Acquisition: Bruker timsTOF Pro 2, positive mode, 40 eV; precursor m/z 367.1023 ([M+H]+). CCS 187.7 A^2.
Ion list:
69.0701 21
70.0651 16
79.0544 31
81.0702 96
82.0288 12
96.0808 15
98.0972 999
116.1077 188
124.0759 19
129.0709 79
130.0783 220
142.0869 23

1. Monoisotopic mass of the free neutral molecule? 366.0943
2. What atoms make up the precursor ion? C17H24BrN2O2+
3. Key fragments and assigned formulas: 130.0783 C10H10+, 129.0709 C10H9+, 116.1077 C6H14NO+, 98.0972 C6H12N+, 81.0702 C6H9+, 79.0544 C6H7+
4. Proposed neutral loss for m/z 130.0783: C7H14BrN2O2
5. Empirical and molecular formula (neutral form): C17H23BrN2O2
6. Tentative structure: CC1CC(O)CN(C(=O)NC2CC(c3ccc(Br)cc3)C2)C1
